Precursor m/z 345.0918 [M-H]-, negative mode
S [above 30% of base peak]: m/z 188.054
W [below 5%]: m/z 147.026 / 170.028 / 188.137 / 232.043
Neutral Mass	346.0987
Formula	C17H18N2O4S
Precursor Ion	C17H17N2O4S-
Fragments	188.054 C11H10NS-
Smiles	O=C(O)C1COCCN1C(=O)c1csc(CCc2ccccc2)n1
Name	4-[2-(2-phenylethyl)-1,3-thiazole-4-carbonyl]morpholine-3-carboxylic acid
Instrument	Bruker timsTOF Pro 2
Collision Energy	40 eV
Ccs	182.9
